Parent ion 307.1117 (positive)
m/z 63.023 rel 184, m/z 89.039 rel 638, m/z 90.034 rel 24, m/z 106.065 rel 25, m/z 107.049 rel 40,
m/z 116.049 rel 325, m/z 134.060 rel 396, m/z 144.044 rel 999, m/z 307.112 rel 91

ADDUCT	[M+H]+
FORMULA	C15H18N2O3S
FRAGMENTS	144.044 C9H6NO+; 116.049 C8H6N+; 63.023 C5H3+
SMILES	CS(=O)(=O)C1CCCN(C(=O)c2ccc3cc[nH]c3c2)C1
INSTRUMENT	Orbitrap ID-X, MSn scans merged into one pseudo-MS2
COLLISION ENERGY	stepped or merged NCE 15/20/40/60
